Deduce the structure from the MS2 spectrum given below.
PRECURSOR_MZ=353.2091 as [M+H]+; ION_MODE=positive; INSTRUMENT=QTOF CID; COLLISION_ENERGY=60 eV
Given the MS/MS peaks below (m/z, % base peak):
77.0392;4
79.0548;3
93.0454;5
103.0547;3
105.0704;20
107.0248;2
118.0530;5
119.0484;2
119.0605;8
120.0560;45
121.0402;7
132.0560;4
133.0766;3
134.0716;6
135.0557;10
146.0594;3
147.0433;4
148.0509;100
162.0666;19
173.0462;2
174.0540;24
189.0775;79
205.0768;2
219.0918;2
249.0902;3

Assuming [M+H]+, what neutral mass results? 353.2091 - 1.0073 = 352.2018 Da.
Candidates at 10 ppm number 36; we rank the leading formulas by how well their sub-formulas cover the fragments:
C19H24N6O +1.9 ppm, 100%
C17H29N4O2P -2.8 ppm, 98%
C16H25FN6O2 -1.4 ppm, 97%
Fragment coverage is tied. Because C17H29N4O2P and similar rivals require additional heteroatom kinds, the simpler C19H24N6O is chosen (+1.9 ppm; RDBE 11).
Explaining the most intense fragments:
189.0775 C9H9N4O+, loss of C10H16N2
174.0540 C8H6N4O+, loss of C11H19N2
146.0594 C9H8NO+, loss of C10H17N5
132.0560 C7H6N3+, loss of C12H19N3O
121.0402 C6H5N2O+, loss of C13H20N4
120.0560 C6H6N3+, loss of C13H19N3O
105.0704 C8H9+, loss of C11H16N6O
93.0454 C5H5N2+, loss of C14H20N4O
77.0392 C6H5+, loss of C13H20N6O; phenyl
For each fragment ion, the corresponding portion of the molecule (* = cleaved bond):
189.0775 *C(=O)c1cn(C)nc1-c1cnn(C)c1
146.0594 *Cc1ccccc1CNC(*)=O
105.0704 *Cc1ccccc1C*
77.0392 *c1ccccc1*
Verdict: CN(C)Cc1ccccc1CNC(=O)c1cn(C)nc1-c1cnn(C)c1 (formula C19H24N6O).
